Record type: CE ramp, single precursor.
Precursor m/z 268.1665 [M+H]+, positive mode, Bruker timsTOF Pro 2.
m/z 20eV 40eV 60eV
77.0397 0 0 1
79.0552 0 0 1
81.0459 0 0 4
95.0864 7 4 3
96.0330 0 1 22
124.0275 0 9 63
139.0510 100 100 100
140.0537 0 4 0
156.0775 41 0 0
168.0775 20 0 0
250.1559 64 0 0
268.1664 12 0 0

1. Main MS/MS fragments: 250.1559 C13H20N3O2+, 168.0775 C7H10N3O2+, 156.0775 C6H10N3O2+, 139.0510 C6H7N2O2+, 124.0275 C5H4N2O2+, 96.0330 C4H4N2O+
2. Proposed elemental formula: C13H21N3O3
3. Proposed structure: COc1cc(C(=O)NCC2CCCCC2O)nn1C
4. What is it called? N-{[(1S,2R)-2-hydroxycyclohexyl]methyl}-5-methoxy-1-methyl-1H-pyrazole-3-carboxamide
